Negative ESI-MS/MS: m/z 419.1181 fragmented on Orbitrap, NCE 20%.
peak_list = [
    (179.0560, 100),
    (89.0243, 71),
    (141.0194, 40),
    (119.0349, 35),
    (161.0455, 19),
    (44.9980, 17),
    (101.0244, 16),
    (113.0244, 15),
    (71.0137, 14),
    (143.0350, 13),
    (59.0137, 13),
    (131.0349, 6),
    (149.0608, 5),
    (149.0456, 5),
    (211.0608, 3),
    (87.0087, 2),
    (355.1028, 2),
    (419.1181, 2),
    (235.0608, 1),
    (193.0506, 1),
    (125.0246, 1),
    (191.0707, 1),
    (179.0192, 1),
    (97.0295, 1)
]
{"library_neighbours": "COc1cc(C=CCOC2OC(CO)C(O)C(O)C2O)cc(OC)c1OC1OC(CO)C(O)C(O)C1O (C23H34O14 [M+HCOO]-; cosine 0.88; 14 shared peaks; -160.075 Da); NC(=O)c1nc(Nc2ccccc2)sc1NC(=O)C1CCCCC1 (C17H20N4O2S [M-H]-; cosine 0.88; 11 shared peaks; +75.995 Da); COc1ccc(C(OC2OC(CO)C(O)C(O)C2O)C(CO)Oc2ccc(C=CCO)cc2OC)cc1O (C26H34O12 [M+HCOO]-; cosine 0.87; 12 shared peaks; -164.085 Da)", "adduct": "[M+HCOO]-", "neutral_mass": "374.1213", "candidate_formulas": "C17H23FO6S (-0.1 ppm), C19H20FN2O3P (+0.9 ppm), C16H22O10 (-3.7 ppm); 59 CHNOPSFCl formulas within 5 ppm", "formula": "C16H22O10", "diagnostic_ions": "113.0244 = hexuronic-acid or hexose ring fragment, 59.0137 = acetate or sugar cross-ring ion", "np_class": "Terpenoids; Monoterpenoids", "smiles": "C=CC1C(OC2OC(CO)C(O)C(O)C2O)OC=C2C(=O)OCCC21O", "name": "Swertiamarin"}
